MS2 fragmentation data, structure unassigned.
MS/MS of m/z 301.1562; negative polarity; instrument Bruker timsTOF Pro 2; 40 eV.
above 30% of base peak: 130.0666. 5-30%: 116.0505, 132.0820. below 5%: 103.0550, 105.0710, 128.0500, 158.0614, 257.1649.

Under [M-H]-, neutral M equals 301.1562 + 1.0073 = 302.1635 Da.
Mass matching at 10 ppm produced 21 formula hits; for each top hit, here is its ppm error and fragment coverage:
C17H22N2O3 +1.4 ppm, 100%
C11H23N6O2P +4.9 ppm, 96%
C10H19FN8O2 +6.5 ppm, 96%
C15H19FN6 -6.8 ppm, 98%
Under C17H22N2O3, m/z 257.1649 reads as C16H21N2O-; under C15H19FN6 it has no valid formula.
Highest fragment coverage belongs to C17H22N2O3, which deviates by +1.4 ppm and has RDBE 8.
How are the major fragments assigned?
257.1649 C16H21N2O-, loss of carbon dioxide (CO2)
132.0820 C9H10N-, loss of C8H11NO3
130.0666 C9H8N-, loss of C8H13NO3
128.0500 C9H6N-, loss of C8H15NO3
116.0505 C8H6N-, loss of C9H15NO3
103.0550 C8H7-, loss of C9H14N2O3
Spectrum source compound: CC1(C(=O)O)CCCN(C(=O)N2CCc3ccccc3C2)C1, C17H22N2O3.
